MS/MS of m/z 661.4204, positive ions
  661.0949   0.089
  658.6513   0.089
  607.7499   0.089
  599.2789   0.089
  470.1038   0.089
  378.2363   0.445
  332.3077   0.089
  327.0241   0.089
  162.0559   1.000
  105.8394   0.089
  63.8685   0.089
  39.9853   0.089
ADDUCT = [2M+H]+
FORMULA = C18H26N4O2
PRECURSOR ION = C36H53N8O4+
FRAGMENTS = 162.0559 C9H8NO2+
GROUPS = secondary amine; benzene ring
SMILES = CCCn1c(C)nnc1CNC(CC)c1ccc2c(c1)OCCO2
INSTRUMENT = Bruker timsTOF Pro 2
COLLISION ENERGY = 60 eV
CCS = 247.6
